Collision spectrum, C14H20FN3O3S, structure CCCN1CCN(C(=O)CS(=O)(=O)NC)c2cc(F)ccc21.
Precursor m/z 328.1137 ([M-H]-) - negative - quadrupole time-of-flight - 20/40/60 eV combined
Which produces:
tall [>30%]	86.0253 133.9913 [C3H4NO3S-] 150.0600 193.1147 [C11H14FN2-]
medium [5-30%]	118.9679 [C2HNO3S-] 328.1141 [C14H19FN3O3S-]
short [<5%]	76.9706 [CHO2S-] 250.1358
